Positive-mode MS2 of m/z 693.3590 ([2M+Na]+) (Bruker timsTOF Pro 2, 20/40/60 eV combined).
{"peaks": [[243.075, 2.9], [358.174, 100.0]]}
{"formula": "C17H25N3O4", "fragments": "358.174 C17H25N3NaO4+", "smiles": "CC(=O)Nc1cccc(OCCNC(=O)NC2CCC(O)CC2)c1"}
